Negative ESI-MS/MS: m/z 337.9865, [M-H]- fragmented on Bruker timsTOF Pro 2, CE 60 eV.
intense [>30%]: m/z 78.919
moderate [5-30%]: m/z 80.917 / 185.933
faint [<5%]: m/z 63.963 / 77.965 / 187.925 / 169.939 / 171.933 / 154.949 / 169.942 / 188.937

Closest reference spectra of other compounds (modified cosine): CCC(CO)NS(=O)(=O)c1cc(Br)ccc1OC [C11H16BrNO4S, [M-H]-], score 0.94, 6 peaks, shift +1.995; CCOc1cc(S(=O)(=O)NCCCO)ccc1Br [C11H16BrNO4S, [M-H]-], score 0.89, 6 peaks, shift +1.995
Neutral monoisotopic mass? 338.9940
What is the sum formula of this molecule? C11H15BrFNO3S
Give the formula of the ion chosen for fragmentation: C11H14BrFNO3S-
Major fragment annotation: 78.919 Br-; 63.963 O2S-
Class-specific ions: 78.919 = bromide
How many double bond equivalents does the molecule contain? 4
Structure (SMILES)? CC(C)C(CO)NS(=O)(=O)c1cc(Br)ccc1F
